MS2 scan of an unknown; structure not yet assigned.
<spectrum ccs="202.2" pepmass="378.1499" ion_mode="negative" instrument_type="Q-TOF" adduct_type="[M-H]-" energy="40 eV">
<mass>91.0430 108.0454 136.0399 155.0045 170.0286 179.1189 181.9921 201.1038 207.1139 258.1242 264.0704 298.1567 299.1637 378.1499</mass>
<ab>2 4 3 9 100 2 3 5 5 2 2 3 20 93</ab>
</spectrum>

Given [M-H]-, one obtains M = 378.1499 + 1.0073 = 379.1572 Da.
Exam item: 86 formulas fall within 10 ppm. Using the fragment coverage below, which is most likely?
C11H25N9O2S2 -0.2 ppm, 97%
C17H23FN5O2P -0.4 ppm, 99%
C18H25N3O4S +1.6 ppm, 100%
C12H26N7O3PS +4.3 ppm, 100%
Rather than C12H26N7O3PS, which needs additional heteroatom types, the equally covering C18H25N3O4S is selected (+1.6 ppm, RDBE 8).
Taking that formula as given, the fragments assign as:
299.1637 C17H21N3O2-, loss of CH3O2S
298.1567 C17H20N3O2-, loss of CH4O2S
207.1139 C11H15N2O2-, loss of C7H9NO2S
201.1038 C12H13N2O-, loss of C6H11NO3S
170.0286 C7H8NO2S-, loss of C11H16N2O2
155.0045 C6H5NO2S-, loss of C12H19N2O2
108.0454 C6H6NO-, loss of C12H18N2O3S
Fragment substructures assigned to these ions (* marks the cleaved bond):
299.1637 *c1cccc(NC(=O)C2CCN(C(=O)N3CCCC3)CC2)c1
298.1567 *c1cccc(NC(=O)C2CCN(C(=O)N3CCCC3)CC2)c1
207.1139 *C(=O)C1CCN(C(=O)N2CCCC2)CC1
201.1038 *c1cccc(NC(=O)C2CCN(*)CC2)c1
Structure: CS(=O)(=O)c1cccc(NC(=O)C2CCN(C(=O)N3CCCC3)CC2)c1 (C18H25N3O4S).
